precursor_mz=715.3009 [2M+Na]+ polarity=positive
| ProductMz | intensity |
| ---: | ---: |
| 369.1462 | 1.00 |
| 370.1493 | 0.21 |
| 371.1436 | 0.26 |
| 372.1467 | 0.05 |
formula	C18H23ClN4O
instrument	Bruker timsTOF Pro 2
collision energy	60 eV
ccs	248.8
